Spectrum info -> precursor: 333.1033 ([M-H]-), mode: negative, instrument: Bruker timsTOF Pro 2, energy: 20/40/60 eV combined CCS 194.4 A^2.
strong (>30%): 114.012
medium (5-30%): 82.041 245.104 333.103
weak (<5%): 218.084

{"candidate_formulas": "C15H18N4O3S (+1.8 ppm), C11H18N4O8 (-5.6 ppm), C15H21ClF2N2S (+7.1 ppm), C12H14N8O4 (-9.7 ppm), C11H14N10OS (+9.9 ppm); 79 CHNOPSFCl formulas within 10 ppm", "formula": "C15H18N4O3S", "fragments": "114.012 C3H4N3S-, 82.041 C3H4N3-", "smiles": "CC(Sc1nncn1C)C(=O)Nc1ccc2c(c1)OCCCO2"}
